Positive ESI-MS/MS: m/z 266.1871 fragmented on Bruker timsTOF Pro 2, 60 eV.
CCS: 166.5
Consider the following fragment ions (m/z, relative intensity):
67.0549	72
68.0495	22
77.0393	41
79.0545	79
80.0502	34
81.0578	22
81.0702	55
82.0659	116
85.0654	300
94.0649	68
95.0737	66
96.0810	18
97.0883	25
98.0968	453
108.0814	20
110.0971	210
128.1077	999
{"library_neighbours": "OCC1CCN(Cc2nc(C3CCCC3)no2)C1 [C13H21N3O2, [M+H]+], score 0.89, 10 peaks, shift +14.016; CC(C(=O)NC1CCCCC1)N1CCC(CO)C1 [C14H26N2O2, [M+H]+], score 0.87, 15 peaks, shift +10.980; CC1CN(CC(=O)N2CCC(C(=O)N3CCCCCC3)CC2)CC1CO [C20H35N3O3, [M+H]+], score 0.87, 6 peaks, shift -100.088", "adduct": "[M+H]+", "neutral_mass": "265.1790", "formula": "C14H23N3O2", "fragments": "128.1077 C7H14NO+, 110.0971 C7H12N+, 98.0968 C6H12N+, 85.0654 C5H9O+, 82.0659 C5H8N+", "smiles": "c1(CN2CC(C)C(CO)C2)nc(C2CCCC2)no1"}
